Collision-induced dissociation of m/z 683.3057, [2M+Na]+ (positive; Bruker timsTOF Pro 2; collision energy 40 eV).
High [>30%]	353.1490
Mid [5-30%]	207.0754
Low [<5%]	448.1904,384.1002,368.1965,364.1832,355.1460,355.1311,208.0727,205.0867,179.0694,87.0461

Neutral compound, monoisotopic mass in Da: 330.1580
Assigned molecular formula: C18H22N2O4
Output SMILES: CCC(NC(=O)c1ccc2c(c1)C(=O)N(C)C2=O)C1CCOCC1
